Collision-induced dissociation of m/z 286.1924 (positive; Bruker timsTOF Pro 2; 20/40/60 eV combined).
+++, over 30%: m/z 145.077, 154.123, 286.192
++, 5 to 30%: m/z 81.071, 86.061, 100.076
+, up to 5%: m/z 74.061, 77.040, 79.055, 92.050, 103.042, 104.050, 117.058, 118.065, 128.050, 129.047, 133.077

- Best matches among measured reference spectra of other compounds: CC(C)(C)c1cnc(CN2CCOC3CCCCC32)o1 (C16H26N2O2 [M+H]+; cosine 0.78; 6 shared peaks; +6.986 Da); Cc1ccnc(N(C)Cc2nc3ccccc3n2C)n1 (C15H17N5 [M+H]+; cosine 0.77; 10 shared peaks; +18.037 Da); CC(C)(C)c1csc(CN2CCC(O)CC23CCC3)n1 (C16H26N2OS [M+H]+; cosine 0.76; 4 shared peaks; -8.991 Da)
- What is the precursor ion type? [M+H]+
- Formula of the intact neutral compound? C17H23N3O
- What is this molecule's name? 2-[(3-cyclobutylmorpholin-4-yl)methyl]-1-methyl-1H-1,3-benzodiazole
- Please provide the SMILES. Cn1c(CN2CCOCC2C2CCC2)nc2ccccc21
